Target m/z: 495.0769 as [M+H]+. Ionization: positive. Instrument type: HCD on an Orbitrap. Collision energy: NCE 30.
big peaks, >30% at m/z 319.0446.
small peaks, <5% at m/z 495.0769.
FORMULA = C21H18O14
PRECURSOR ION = C21H19O14+
CLASS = Phenylpropanoids and polyketides / Flavonoids
NAME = Hibifolin
SMILES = c1cc(O)c(O)cc1-c1oc2c(OC3OC(C(=O)O)C(O)C(O)C3O)c(O)cc(O)c2c(=O)c1O
MAIN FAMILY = Malvaceae
